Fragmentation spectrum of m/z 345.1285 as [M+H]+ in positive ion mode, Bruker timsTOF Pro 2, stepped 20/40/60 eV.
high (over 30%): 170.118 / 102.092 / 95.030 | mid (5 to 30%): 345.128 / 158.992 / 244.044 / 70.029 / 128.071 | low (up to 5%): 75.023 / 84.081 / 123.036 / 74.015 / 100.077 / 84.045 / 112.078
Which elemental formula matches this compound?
C15H21FN2O4S
Parent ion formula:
C15H22FN2O4S+
Give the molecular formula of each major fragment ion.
244.044 C10H11FNO3S+; 170.118 C9H16NO2+; 158.992 C6H4FO2S+; 128.071 C6H10NO2+; 102.092 C5H12NO+; 95.030 C6H4F+; 75.023 C6H3+; 70.029 C3H4NO+
Structural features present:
amide; sulfonamide; benzene ring; morpholine; aryl fluoride
Annotated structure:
c1cc(S(=O)(=O)NCCCC(=O)N2CCOC(C)C2)ccc1F
